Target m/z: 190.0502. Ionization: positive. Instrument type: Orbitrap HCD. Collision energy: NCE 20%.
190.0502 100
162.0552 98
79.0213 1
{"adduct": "[M+H]+", "neutral_mass": "189.0426", "candidate_formulas": "C10H7NO3 (+1.7 ppm), C8H9F2NS (+2.9 ppm), C5H10F3NOS (-3.2 ppm), C7H8FNO4 (-4.3 ppm)", "formula": "C10H7NO3", "fragments": "162.0552 C9H8NO2+", "neutral_losses": "CO (carbon monoxide) to 162.0552", "class": "Organoheterocyclic compounds > Quinolines and derivatives > Quinoline carboxylic acids", "groups": "carboxylic acid; benzene ring; pyridine", "name": "kynurenic acid", "smiles": "O=C(O)c1cc(=O)c2ccccc2[nH]1", "main_genus": "Homo"}
